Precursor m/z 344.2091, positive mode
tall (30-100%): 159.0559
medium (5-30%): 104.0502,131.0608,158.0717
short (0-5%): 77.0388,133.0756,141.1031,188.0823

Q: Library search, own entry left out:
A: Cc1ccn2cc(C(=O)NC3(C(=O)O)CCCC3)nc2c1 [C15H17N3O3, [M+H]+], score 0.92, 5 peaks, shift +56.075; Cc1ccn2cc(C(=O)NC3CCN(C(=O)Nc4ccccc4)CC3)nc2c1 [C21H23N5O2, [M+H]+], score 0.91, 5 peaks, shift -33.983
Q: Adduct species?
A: [M+H]+
Q: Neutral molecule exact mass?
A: 343.2008
Q: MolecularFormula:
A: C18H25N5O2
Q: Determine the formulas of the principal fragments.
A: 159.0559 C9H7N2O+, 158.0717 C9H8N3+, 131.0608 C8H7N2+
Q: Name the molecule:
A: 1-[3-({7-methylimidazo[1,2-a]pyridin-2-yl}formamido)propyl]piperidine-4-carboxamide
Q: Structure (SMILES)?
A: Cc1ccn2cc(C(=O)NCCCN3CCC(C(N)=O)CC3)nc2c1
Q: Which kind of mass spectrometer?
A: Bruker timsTOF Pro 2
Q: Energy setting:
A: 60 eV
Q: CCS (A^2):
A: 187.8
